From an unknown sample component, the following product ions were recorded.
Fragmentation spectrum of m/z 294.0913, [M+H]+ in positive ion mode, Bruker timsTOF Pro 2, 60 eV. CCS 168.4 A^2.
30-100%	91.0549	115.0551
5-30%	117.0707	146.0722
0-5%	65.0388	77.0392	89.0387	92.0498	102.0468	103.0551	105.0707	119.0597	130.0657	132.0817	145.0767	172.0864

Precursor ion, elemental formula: C13H16N3O3S+
What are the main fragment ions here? 117.0707 C9H9+, 115.0551 C9H7+, 91.0549 C7H7+
Neutral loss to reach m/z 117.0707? C4H7N3O3S
Telltale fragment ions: 91.0549 = benzyl/tropylium; 77.0392 = phenyl
Assigned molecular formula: C13H15N3O3S
What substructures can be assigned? aniline nitrogen, sulfonamide, benzene ring
SMILES: CCc1nc(NS(=O)(=O)c2ccc3c(c2)CCC3)no1
